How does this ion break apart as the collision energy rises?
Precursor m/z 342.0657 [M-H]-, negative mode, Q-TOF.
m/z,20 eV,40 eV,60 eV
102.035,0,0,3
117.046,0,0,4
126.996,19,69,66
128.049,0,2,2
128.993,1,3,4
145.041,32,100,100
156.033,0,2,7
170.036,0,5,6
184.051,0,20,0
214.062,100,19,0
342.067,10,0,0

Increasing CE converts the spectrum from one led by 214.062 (C11H8N3O2-) to one led by 145.041 (C8H5N2O-).
{"fragments": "214.062 C11H8N3O2-; 184.051 C10H6N3O-; 145.041 C8H5N2O-; 126.996 C6H4ClO-", "formula": "C17H14ClN3O3", "smiles": "O=C(NCCOc1ccc(Cl)cc1)c1n[nH]c(=O)c2ccccc12", "name": "N-[2-(4-chlorophenoxy)ethyl]-4-oxo-3,4-dihydrophthalazine-1-carboxamide"}
